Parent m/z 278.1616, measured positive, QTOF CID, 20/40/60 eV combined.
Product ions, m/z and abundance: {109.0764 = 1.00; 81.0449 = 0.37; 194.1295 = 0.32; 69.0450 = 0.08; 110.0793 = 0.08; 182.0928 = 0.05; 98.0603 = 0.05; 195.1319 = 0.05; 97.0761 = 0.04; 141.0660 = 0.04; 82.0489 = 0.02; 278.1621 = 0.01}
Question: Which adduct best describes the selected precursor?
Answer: [M+H]+
Question: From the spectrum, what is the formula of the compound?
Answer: C13H19N5O2
Question: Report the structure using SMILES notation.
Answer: CCn1nccc1CN1CCOCC1c1nc(C)no1
